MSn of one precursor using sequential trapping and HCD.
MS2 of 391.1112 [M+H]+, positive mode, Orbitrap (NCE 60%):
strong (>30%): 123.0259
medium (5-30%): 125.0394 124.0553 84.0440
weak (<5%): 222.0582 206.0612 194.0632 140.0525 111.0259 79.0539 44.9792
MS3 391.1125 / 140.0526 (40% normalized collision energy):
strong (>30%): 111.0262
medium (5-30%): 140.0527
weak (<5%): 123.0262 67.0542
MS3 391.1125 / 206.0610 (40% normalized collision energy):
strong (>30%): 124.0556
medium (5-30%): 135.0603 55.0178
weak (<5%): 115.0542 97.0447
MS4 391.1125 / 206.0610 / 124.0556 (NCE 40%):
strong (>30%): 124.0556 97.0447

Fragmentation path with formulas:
C19H20FN2O4S+, minus C12H10FNO4 gives C7H10NS+
C19H20FN2O4S+, minus C8H11NO2S gives C11H9FNO2+, minus C4H2O2 gives C7H7FN+
Formula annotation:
C19H19FN2O4S
Structure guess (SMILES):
O=C(CCC(=O)N1CCc2sccc2C1)NC(C(=O)O)c1ccccc1F
